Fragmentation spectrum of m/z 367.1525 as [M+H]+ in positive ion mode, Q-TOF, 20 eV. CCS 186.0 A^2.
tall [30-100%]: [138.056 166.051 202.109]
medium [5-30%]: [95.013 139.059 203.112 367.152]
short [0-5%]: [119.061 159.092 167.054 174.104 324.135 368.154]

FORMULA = C18H18N6O3
PRECURSOR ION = C18H19N6O3+
FRAGMENTS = 202.109 C10H12N5+; 166.051 C8H8NO3+; 138.056 C7H8NO2+; 95.013 C5H3O2+
SMILES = CC(NC(=O)c1ccco1)C(=O)Nc1cccc(-c2nnnn2C2CC2)c1
